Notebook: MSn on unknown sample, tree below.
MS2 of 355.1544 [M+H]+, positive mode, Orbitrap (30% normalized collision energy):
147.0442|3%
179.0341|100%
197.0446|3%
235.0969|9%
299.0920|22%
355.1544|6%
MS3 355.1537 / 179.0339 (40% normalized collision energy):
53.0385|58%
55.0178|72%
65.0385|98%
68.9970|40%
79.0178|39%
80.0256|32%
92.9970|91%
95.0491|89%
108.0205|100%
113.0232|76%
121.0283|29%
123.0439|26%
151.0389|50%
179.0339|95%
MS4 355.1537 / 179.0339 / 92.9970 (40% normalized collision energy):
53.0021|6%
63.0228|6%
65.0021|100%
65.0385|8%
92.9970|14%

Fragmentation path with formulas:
C21H23O5+, minus C12H16O gives C9H7O4+
FORMULA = C21H22O5
NAME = Isoxanthohumol(Sophora)
SMILES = COc1cc(O)c(CC=C(C)C)c2c1C(=O)CC(c1ccc(O)cc1)O2
MAIN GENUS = Humulus
